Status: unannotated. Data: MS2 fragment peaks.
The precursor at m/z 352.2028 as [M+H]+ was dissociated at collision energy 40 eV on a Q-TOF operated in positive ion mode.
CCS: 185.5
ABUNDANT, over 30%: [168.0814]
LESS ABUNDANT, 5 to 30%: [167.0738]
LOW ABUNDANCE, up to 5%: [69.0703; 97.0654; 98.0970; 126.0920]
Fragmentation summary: 168.0814 C12H10N+, 167.0738 C12H9N+, 97.0654 C6H9O+. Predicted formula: C21H25N3O2. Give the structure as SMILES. N(C(=O)CCNC(=O)C1CCCC1)C(c1ccccc1)c1ccccn1.
